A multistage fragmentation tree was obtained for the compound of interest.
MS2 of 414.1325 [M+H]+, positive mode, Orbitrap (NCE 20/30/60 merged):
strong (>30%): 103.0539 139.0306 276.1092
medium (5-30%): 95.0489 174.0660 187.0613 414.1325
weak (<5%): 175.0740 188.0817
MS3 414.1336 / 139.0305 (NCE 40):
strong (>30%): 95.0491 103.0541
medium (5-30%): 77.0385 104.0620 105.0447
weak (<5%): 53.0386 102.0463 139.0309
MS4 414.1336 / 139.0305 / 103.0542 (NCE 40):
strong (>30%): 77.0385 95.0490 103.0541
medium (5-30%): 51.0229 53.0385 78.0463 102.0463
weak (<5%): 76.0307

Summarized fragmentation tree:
C20H21ClN5O3+, minus C12H13N5O3 gives C8H8Cl+, minus ClH gives C8H7+
1. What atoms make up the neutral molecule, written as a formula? C20H20ClN5O3
2. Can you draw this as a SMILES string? CC(c1ccccc1Cl)N1CCN(c2cc3nc[nH]c(=O)c3cc2[N+](=O)[O-])CC1
